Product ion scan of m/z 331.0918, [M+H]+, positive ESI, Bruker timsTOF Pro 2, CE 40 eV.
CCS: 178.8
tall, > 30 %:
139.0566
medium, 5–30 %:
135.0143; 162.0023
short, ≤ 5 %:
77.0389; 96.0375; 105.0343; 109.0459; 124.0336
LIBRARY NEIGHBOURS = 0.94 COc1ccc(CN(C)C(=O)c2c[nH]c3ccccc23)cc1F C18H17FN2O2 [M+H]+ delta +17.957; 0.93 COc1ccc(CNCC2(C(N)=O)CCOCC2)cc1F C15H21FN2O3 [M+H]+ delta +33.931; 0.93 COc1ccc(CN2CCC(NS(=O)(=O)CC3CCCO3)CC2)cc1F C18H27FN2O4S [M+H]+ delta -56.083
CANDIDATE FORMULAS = C17H15FN2O2S (+2.1 ppm), C12H10F4N6O (-2.1 ppm), C13H24Cl2O3S (+6.7 ppm), C11H17ClF6O2 (+7.3 ppm); 82 CHNOPSFCl formulas within 10 ppm
FORMULA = C17H15FN2O2S
SMILES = COc1ccc(CN(C)C(=O)c2ccc3ncsc3c2)cc1F
